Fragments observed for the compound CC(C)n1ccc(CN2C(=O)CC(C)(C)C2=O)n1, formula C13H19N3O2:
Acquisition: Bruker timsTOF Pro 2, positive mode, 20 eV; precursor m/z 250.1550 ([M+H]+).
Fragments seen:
| m/z (Th) | I(rel) |
| ----- | ----- |
| 81.0448 | 16 |
| 123.0920 | 35 |
| 140.0709 | 3 |
| 208.1086 | 52 |
| 250.1556 | 100 |
